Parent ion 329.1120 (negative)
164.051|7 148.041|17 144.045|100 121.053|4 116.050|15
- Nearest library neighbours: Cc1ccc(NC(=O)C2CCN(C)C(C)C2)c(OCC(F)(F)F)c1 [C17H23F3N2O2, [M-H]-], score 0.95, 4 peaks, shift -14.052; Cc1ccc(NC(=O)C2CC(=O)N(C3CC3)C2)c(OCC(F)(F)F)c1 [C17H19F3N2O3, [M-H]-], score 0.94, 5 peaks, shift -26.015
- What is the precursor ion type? [M-H]-
- Suggest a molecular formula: C15H17F3N2O3
- Molecular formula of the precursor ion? C15H16F3N2O3-
- What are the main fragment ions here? 164.051 C9H7FNO-, 148.041 C8H6NO2-, 144.045 C9H6NO-, 121.053 C7H7NO-, 116.050 C8H6N-
- Annotation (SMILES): Cc1ccc(NC(=O)C2CC(=O)N(C)C2)c(OCC(F)(F)F)c1
- Instrument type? Bruker timsTOF Pro 2
- CE: 40 eV
- CCS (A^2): 175.6
